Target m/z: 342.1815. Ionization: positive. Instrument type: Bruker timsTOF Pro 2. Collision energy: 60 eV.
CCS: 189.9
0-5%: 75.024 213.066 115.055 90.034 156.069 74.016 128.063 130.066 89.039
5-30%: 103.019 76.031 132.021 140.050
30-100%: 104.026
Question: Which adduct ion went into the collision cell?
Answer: [M+H]+
Question: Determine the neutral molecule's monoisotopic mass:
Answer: 341.1739
Question: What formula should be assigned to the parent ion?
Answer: C19H24N3O3+
Question: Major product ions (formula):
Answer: 140.050 C10H6N+; 103.019 C7H3O+; 76.031 C6H4+
Question: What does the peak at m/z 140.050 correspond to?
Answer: C10H6N+
Question: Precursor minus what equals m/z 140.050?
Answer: C9H18N2O3
Question: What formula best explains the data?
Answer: C19H23N3O3
Question: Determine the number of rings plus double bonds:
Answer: 10
Question: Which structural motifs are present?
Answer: amide; alcohol; benzene ring; pyrrolidine
Question: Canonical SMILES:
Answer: CC(C)(O)C1CCCN1C(=O)c1ccc(-c2nc(C3CC3)no2)cc1
